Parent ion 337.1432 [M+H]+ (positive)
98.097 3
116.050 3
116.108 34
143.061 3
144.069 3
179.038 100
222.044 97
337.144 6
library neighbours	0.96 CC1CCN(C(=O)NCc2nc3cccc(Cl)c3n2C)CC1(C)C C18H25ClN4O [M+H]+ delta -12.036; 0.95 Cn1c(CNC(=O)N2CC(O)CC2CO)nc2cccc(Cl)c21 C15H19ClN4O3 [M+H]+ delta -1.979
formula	C16H21ClN4O2
fragments	222.044 C10H9ClN3O+, 179.038 C9H8ClN2+, 116.108 C6H14NO+, 98.097 C6H12N+
smiles	Cn1c(CNC(=O)N2CCCC(CO)C2)nc2cccc(Cl)c21
instrument	Bruker timsTOF Pro 2
collision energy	stepped 20/40/60 eV
ccs	178.2
